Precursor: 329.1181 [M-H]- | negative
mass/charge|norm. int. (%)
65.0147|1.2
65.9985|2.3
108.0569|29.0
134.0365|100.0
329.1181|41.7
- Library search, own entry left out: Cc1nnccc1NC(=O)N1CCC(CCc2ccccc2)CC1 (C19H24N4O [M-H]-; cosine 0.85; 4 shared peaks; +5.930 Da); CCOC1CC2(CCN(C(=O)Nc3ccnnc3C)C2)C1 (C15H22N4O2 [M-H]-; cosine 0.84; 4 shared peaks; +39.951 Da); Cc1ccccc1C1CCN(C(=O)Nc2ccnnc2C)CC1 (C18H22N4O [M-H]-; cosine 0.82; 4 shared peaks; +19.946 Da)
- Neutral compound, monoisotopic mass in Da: 330.1247
- Formulas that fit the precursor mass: C14H20ClFN4O2 (-1.5 ppm), C17H19ClN4O (+1.9 ppm), C9H17F3N6O4 (-2.9 ppm), C16H24Cl2N2O (-3.6 ppm), C11H26N2O5S2 (-8.9 ppm); 62 CHNOPSFCl formulas within 10 ppm
- Which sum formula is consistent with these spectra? C17H19ClN4O
- m/z 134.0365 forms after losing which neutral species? C11H14ClN
- Total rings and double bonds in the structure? 10
- Present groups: urea; benzene ring; piperidine; aryl chloride
- SMILES: Cc1nnccc1NC(=O)N1CCC(c2cccc(Cl)c2)CC1
- Name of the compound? 4-(3-chlorophenyl)-N-(3-methylpyridazin-4-yl)piperidine-1-carboxamide
- Which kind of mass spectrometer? Bruker timsTOF Pro 2
- Which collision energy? 40 eV
- CCS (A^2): 186.8
